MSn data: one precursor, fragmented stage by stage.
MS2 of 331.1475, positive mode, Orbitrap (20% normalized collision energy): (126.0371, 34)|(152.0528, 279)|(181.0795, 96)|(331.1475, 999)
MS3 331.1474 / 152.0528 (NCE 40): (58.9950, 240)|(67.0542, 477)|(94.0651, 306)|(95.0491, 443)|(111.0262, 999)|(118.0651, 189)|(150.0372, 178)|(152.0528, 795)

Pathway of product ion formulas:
C18H23N2O2S+, minus C10H13NO2 gives C8H10NS+
1. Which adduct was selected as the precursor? [M+H]+
2. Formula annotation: C18H22N2O2S
3. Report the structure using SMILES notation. Cc1cccc(OCC(=O)N(C)C2CCCc3nc(C)sc32)c1
